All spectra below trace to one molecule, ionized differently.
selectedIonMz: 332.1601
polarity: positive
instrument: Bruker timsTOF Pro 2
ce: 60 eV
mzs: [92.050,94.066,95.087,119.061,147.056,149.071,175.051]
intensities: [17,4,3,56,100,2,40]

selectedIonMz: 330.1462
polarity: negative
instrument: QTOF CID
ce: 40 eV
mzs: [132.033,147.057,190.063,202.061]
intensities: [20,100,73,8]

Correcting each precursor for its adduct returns 331.1528 from 332.1601 as [M+H]+, 331.1535 from 330.1462 as [M-H]-.
- Which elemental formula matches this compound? C17H21N3O4
- Fragment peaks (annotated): from the [M-H]- precursor, 202.061 C10H8N3O2-, 190.063 C9H8N3O2-, 147.057 C8H7N2O-, 132.033 C7H4N2O-
- What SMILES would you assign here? Cn1c(=O)[nH]c2ccc(C(=O)NCC3(C(=O)O)CCCCC3)cc21
